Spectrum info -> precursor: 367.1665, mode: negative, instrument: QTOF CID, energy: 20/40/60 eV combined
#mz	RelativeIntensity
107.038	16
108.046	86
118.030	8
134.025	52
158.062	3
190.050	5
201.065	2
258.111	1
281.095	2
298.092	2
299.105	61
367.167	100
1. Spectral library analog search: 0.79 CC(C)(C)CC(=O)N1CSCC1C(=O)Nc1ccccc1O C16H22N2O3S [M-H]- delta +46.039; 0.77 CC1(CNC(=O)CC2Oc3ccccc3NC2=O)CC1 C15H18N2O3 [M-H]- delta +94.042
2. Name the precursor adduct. [M-H]-
3. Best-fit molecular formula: C21H24N2O4
4. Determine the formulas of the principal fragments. 299.105 C16H15N2O4-; 134.025 C7H4NO2-; 118.030 C7H4NO-; 108.046 C6H6NO-; 107.038 C6H5NO-
5. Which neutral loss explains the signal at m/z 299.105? C5H8
6. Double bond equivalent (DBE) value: 11
7. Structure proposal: O=C(Nc1ccccc1OC1CCCC1)C1CC(=O)N(Cc2ccco2)C1
